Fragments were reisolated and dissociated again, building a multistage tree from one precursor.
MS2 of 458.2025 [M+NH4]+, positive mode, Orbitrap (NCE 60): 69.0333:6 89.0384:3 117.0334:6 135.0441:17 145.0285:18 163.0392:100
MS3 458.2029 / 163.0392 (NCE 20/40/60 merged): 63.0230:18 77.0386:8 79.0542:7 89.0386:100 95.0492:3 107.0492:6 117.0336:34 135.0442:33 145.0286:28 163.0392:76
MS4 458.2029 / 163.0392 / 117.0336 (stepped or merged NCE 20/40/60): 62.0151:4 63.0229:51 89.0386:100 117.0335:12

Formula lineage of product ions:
C21H32NO10+, minus C12H25NO7 gives C9H7O3+, minus CH2O2 gives C8H5O+
Q: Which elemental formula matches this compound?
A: C21H28O10
Q: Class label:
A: Phenylpropanoids and polyketides > Cinnamic acids and derivatives > Hydroxycinnamic acids and derivatives
Q: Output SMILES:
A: O=C(C=Cc1ccc(O)c(O)c1)OC1C(OC2CCCCC2O)OC(CO)C(O)C1O
Q: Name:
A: Grandidentoside
Q: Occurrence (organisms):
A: Populus grandidentata
